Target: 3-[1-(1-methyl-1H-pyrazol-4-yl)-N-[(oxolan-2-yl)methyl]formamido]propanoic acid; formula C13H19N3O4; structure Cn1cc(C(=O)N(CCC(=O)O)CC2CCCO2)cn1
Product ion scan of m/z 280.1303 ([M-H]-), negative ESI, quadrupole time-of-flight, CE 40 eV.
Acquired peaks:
81.0471 (100), 124.0516 (15), 208.1086 (15), 208.1138 (2)
CCS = 170.0
